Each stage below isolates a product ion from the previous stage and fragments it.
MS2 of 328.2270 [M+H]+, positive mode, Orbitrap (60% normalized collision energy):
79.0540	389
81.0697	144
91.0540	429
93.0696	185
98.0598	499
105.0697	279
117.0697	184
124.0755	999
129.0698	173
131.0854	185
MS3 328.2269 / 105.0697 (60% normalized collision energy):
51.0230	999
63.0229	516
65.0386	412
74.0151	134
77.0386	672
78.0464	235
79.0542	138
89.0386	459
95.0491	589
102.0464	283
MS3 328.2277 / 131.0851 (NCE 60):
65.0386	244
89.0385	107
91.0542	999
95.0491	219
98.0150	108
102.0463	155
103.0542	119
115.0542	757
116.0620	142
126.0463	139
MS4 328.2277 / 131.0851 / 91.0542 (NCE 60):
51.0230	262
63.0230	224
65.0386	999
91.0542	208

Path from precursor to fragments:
C21H30NO2+, minus C13H21NO2 gives C8H9+
C21H30NO2+, minus C11H19NO2 gives C10H11+, minus C3H4 gives C7H7+
formula	C21H29NO2
class	Estrane steroids
smiles	C#CC1(O)CCC2C3CCC4=CC(=NO)CCC4C3CCC21CC
name	Norelgestromin
